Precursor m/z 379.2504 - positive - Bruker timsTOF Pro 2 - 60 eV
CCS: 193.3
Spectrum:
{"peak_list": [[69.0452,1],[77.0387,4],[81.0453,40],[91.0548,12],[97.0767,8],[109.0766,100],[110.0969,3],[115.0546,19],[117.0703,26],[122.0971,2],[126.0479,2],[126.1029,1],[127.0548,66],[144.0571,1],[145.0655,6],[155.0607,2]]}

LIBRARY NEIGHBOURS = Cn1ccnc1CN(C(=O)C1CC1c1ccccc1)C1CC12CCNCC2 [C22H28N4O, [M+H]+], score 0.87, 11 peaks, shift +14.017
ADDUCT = [M+H]+
CANDIDATE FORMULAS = C21H35N2O2P (-1.3 ppm), C23H30N4O (+3.1 ppm), C19H36ClFN2O2 (-4.8 ppm), C18H30F4N4 (+6.5 ppm), C21H40Cl2O (-6.6 ppm); 29 CHNOPSFCl formulas within 10 ppm
FORMULA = C23H30N4O
DIAGNOSTIC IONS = 91.0548 = benzyl/tropylium; 77.0387 = phenyl
SMILES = CCn1ccnc1CN(C(=O)C1CC1c1ccccc1)C1CC12CCNCC2
NAME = N-{6-azaspiro[2.5]octan-1-yl}-N-[(1-ethyl-1H-imidazol-2-yl)methyl]-2-phenylcyclopropane-1-carboxamide
